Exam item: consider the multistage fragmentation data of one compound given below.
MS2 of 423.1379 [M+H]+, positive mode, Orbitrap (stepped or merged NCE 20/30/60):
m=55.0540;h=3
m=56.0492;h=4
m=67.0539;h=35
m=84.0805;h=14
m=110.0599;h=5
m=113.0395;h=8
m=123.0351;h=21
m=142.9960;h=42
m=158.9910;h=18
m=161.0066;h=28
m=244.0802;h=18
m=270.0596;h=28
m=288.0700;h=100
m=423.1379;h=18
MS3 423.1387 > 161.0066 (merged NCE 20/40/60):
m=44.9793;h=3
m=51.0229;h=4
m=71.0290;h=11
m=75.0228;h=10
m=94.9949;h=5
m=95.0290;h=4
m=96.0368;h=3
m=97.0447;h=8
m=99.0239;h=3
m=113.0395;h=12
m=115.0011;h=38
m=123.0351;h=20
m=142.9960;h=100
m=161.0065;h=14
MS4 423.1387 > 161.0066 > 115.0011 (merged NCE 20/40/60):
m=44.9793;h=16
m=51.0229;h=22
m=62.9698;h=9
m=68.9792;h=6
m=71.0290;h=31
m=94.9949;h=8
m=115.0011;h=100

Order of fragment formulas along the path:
C20H24FN2O5S+ -(C14H18N2O3)-> C6H6FO2S+ -(CH2O2)-> C5H4FS+
Predicted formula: C20H23FN2O5S
Translate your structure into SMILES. COc1cccc(NC(=O)N2CCC(S(=O)(=O)c3ccc(F)cc3)CC2)c1OC
